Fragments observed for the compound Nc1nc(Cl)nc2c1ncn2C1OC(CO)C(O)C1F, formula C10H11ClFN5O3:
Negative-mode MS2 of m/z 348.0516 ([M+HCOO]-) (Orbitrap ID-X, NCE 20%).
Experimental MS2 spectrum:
Strong (above 30% of base peak):
44.9977, 302.0447
Medium (5-30%):
282.0386, 224.0335
